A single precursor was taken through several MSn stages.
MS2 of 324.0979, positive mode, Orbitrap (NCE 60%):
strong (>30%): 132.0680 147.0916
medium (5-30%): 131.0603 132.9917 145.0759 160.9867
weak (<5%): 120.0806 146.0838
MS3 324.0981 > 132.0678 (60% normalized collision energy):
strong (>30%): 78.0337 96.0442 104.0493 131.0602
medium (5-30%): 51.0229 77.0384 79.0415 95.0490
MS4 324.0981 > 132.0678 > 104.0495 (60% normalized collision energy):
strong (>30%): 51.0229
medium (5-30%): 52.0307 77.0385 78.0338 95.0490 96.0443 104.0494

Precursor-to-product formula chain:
C15H16F2N3OS+ -(C7H8F2NOS)-> C8H8N2+ -(CH2N)-> C7H6N+
{"adduct": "[M+H]+", "formula": "C15H15F2N3OS", "smiles": "Cc1ccnc(C(NC(=O)c2ccsc2C(F)F)C2CC2)n1"}
